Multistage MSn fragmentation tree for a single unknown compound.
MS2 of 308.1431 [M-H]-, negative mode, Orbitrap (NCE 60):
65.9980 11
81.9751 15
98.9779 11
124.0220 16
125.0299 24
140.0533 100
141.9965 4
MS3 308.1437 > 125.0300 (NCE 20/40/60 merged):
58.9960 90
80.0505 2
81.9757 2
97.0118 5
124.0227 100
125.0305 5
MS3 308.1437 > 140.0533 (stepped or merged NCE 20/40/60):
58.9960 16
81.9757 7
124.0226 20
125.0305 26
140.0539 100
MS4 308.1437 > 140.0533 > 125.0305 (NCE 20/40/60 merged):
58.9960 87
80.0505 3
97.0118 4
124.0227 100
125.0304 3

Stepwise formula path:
C15H22N3O2S- -(C9H15N2O2)-> C6H7NS-
C15H22N3O2S- -(C8H12N2O2)-> C7H10NS- -(CH3)-> C6H7NS-
Formula	C15H23N3O2S
Name	(2R)-N-[1-(4-tert-butyl-1,3-thiazol-2-yl)ethyl]-6-oxopiperidine-2-carboxamide
Smiles	CC(NC(=O)C1CCCC(=O)N1)c1nc(C(C)(C)C)cs1
